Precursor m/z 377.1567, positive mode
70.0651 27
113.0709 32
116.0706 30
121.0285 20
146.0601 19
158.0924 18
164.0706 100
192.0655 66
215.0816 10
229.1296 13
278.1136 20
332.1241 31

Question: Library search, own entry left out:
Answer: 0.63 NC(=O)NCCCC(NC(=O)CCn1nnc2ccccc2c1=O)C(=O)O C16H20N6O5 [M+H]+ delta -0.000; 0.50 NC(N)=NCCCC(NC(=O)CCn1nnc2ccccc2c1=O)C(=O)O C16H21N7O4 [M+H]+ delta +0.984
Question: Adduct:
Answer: [M+H]+
Question: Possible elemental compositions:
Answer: C16H20N6O5 (-0.3 ppm), C14H22F2N6O2S (+0.3 ppm), C19H24F4OS (+2.7 ppm), C13H21FN6O6 (-3.3 ppm); 50 CHNOPSFCl formulas within 5 ppm
Question: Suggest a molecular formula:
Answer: C16H20N6O5
Question: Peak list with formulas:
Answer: 116.0706 C5H10NO2+, 113.0709 C5H9N2O+, 70.0651 C4H8N+
Question: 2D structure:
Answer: O=C(NC(CCCNC(N)=O)C(=O)O)C(C)n1nnc2ccccc2c1=O
Question: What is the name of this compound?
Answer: N~5~-carbamoyl-N~2~-((2S)-2-(4-oxo-1,2,3-benzotriazin-3(4H)-yl)propanoyl)-L-ornithine
Question: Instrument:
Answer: Orbitrap ID-X
Question: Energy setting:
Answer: NCE 15
